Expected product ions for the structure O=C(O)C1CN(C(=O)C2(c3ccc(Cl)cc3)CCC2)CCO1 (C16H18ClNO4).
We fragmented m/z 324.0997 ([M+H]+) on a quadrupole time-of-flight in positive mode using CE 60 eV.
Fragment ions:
75.023 4
89.039 4
101.039 26
102.047 40
115.055 31
116.062 17
125.016 58
127.055 8
128.062 16
129.070 39
130.078 43
137.016 100
151.031 5
165.047 4
CCS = 169.7
